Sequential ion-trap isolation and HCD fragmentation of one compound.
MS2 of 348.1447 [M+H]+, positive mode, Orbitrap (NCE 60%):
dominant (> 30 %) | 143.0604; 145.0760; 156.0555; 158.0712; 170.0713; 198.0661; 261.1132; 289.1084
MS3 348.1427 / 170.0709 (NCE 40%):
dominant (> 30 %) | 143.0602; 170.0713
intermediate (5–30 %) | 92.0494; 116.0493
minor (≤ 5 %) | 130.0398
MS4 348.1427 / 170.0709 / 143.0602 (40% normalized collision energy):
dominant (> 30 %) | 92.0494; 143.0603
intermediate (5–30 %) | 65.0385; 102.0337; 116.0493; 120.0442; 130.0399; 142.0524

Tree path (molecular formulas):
C19H18N5O2+, minus C9H10N2O2 gives C10H8N3+, minus CHN gives C9H7N2+
Q: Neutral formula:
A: C19H17N5O2
Q: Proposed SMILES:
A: CNC(=O)c1cccc(N2CC(O)=C(c3nc4ccccc4[nH]3)C2=N)c1
